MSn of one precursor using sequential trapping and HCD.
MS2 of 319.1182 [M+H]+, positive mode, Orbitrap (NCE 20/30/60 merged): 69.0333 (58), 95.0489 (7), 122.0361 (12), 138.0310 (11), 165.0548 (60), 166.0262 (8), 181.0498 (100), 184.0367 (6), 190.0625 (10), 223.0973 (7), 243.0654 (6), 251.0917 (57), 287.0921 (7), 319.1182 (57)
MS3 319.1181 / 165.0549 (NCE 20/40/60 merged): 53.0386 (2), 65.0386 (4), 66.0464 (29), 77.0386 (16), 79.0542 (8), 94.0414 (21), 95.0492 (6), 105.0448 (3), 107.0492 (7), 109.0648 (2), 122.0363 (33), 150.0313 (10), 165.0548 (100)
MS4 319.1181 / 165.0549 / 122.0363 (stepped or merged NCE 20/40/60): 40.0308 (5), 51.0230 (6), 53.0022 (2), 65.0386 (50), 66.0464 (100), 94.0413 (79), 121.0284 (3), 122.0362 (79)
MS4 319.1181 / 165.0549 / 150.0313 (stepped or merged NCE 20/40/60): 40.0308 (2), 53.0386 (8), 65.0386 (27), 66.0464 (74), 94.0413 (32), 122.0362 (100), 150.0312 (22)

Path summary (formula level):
C17H19O6+, minus C8H10O3 gives C9H9O3+, minus C2H3O gives C7H6O2+
C17H19O6+, minus C8H10O3 gives C9H9O3+, minus CH3 gives C8H6O3+
Based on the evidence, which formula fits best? C17H18O6
Into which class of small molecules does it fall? Organoheterocyclic compounds / Benzofurans
Annotated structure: COC1=CC(=O)CC(C)C12Oc1cc(OC)cc(OC)c1C2=O
Name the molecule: Dechlorogriseofulvin
